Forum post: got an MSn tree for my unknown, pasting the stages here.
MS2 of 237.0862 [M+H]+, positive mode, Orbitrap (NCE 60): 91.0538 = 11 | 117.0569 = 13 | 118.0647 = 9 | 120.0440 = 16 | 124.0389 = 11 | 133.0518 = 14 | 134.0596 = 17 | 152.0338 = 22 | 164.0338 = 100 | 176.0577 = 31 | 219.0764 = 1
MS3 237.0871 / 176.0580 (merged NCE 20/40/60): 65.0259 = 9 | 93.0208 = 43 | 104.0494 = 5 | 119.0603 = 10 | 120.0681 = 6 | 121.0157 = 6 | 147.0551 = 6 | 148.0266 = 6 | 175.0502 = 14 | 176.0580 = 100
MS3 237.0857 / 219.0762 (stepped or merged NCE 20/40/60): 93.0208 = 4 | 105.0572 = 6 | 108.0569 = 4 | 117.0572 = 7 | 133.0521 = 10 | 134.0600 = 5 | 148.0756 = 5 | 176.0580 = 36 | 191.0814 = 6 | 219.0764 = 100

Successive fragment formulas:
C11H13N2O4+, minus C2H5O2 gives C9H8N2O2+
C11H13N2O4+, minus H2O gives C11H11N2O3+
1. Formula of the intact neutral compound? C11H12N2O4
2. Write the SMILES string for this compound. COc1ccc(C(=O)O)cc1N1CCNC1=O
